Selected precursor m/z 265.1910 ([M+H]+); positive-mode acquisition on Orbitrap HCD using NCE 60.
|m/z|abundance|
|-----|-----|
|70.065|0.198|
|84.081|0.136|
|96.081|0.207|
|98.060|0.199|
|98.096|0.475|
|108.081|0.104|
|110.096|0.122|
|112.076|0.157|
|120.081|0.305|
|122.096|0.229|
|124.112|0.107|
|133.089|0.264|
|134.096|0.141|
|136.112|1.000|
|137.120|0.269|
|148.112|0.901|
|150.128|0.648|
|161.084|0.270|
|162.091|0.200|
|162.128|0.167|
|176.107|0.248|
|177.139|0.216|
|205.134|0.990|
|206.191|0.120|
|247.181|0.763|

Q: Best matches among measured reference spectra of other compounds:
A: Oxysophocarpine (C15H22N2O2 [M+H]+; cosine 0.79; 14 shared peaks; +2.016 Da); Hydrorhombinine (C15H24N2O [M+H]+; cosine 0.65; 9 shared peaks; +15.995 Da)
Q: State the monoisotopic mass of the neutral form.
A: 264.1838
Q: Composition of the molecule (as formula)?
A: C15H24N2O2
Q: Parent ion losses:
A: H2O (water) to 247.181
Q: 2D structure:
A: C1C2CCC[N+]3([O-])CCCC(C4CCCC(=O)N14)C23
Q: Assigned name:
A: Oxymatrine
Q: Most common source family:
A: Fabaceae
